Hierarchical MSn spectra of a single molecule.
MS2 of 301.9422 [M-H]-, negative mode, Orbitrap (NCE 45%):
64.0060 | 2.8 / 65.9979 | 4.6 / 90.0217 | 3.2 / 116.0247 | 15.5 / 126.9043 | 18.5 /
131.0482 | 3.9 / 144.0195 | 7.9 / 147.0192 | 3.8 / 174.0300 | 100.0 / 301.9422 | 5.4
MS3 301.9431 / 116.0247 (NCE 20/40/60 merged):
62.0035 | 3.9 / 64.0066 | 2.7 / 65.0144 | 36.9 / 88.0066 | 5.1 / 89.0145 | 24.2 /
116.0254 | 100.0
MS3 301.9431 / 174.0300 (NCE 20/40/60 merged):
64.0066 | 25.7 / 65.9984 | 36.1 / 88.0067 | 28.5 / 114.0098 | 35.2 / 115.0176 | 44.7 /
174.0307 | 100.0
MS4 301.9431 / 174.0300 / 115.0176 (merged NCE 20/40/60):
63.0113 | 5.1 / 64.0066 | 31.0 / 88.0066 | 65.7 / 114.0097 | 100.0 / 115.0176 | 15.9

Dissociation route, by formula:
C8H5IN3O2-, minus C2H3IO2 gives C6H2N3-
C8H5IN3O2-, minus HI gives C8H4N3O2-, minus C2H3O2 gives C6HN3-
Formula: C8H6IN3O2
Smiles: COC(=O)c1cnc2n[nH]c(I)c2c1
Name: METHYL 3-IODO-1H-PYRAZOLO[3,4-B]PYRIDINE-5-CARBOXYLATE
